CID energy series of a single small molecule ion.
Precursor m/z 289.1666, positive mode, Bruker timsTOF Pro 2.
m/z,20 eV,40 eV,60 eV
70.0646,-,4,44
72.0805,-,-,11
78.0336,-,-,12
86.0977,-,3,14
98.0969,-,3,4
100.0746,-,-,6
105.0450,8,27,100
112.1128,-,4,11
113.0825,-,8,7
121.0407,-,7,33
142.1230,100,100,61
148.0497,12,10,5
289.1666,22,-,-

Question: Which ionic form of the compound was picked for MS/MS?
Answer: [M+H]+
Question: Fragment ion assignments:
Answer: 148.0497 C7H6N3O+; 142.1230 C8H16NO+; 121.0407 C6H5N2O+; 112.1128 C7H14N+; 86.0977 C5H12N+; 78.0336 C5H4N+; 72.0805 C4H10N+; 70.0646 C4H8N+
Question: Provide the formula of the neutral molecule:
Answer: C15H20N4O2
Question: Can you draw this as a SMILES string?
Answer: CCC1CN(C(C)c2nc(-c3ccncc3)no2)CCO1
Question: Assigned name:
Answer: 2-ethyl-4-{1-[3-(pyridin-4-yl)-1,2,4-oxadiazol-5-yl]ethyl}morpholine
